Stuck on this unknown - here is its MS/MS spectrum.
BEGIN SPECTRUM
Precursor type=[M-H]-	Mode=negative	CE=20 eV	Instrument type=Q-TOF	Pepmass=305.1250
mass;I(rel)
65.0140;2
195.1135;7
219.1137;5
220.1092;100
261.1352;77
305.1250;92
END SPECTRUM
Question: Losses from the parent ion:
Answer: CO2 (carbon dioxide) to 261.1352
Question: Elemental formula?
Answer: C14H18N4O4
Question: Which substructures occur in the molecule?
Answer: carboxylic acid; amide; lactam; pyrazole
Question: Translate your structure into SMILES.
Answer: C(=O)(O)c1cc(NC(=O)C2CC(=O)N(C3CCCC3)C2)[nH]n1
